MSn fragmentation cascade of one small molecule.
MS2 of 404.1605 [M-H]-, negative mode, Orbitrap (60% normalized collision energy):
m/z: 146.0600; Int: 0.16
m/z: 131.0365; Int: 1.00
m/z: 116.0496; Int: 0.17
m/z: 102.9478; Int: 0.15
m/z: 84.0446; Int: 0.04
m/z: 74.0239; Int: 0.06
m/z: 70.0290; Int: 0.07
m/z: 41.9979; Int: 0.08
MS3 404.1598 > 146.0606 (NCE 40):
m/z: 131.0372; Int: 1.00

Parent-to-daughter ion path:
C23H22N3O4- -(C14H14N2O3)-> C9H8NO-
Formula: C23H23N3O4
Class: Organic acids and derivatives > Carboxylic acids and derivatives
Smiles: COc1ccc2c(ccn2CCC(=O)NC(Cc2c[nH]c3ccccc23)C(=O)O)c1
